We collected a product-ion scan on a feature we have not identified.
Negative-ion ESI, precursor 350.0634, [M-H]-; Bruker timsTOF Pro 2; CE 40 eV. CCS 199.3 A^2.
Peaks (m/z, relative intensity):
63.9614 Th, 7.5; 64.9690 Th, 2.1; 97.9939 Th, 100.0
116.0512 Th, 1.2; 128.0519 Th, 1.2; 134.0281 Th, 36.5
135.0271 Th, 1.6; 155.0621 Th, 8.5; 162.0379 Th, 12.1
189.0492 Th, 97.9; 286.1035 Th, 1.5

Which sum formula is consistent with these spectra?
C15H17N3O3S2
Structure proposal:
O=C(Nc1ncc(Cc2ccccc2)s1)N1CCS(=O)(=O)CC1
